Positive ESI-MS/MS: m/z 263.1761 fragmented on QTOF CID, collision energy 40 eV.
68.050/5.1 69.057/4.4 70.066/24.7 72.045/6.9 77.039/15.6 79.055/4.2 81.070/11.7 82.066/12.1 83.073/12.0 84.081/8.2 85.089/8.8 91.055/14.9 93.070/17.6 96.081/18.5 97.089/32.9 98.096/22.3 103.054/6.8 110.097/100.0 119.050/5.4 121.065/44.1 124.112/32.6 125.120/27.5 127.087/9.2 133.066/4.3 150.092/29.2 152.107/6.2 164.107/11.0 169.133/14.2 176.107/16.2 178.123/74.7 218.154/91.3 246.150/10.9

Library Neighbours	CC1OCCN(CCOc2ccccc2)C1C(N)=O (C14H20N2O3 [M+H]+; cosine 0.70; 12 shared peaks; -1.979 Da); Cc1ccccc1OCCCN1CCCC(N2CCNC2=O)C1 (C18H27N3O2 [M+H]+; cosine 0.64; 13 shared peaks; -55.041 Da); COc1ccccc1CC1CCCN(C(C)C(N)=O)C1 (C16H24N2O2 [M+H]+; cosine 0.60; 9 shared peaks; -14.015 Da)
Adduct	[M+H]+
Formula	C15H22N2O2
Groups	amide, tertiary amine, benzene ring, piperidine
Smiles	C1CC(C(N)=O)CN(CCOc2ccccc2)C1C
